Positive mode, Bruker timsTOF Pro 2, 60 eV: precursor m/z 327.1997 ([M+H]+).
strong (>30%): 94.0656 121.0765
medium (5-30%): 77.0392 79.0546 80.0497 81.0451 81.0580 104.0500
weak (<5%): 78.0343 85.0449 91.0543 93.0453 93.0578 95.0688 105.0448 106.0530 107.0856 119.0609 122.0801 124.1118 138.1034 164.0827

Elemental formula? C16H24F2N4O
Substructure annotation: urea, pyrazole
SMILES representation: O=C(NCCC1CCC(F)(F)CC1)NC1CCc2[nH]ncc2C1
